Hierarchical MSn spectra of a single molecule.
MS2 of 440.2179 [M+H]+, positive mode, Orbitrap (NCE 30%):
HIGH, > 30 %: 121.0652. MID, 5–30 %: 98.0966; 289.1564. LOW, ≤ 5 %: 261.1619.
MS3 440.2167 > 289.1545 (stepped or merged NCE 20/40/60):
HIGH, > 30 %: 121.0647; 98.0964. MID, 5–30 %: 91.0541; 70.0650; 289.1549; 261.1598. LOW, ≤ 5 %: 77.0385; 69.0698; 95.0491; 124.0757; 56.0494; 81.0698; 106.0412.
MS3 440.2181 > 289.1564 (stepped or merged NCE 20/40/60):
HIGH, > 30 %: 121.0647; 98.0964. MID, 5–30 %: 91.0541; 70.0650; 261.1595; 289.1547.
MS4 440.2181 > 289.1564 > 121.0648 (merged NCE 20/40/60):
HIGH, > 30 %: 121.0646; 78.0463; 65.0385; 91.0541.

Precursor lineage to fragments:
C24H30N3O5+ -(C8H9NO2)-> C16H21N2O3+ -(C8H12N2O2)-> C8H9O+
Which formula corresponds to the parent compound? C24H29N3O5. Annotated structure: CC1(C(=O)NCc2cccc(OC)c2)CCCN(C(=O)Nc2ccc3c(c2)OCCO3)C1. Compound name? N1-(2,3-DIHYDRO-1,4-BENZODIOXIN-6-YL)-N3-[(3-METHOXYPHENYL)METHYL]-3-METHYLPIPERIDINE-1,3-DICARBOXAMIDE.
